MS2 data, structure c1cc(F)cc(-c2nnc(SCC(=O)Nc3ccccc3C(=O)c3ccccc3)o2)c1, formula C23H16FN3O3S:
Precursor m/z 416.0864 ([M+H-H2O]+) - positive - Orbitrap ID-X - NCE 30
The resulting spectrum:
- <5%: 416.0871 [C23H15FN3O2S+]
- 5-30%: 79.0207 / 163.0298 [C8H4FN2O+]
- >30%: 252.0476 [C15H10NOS+]
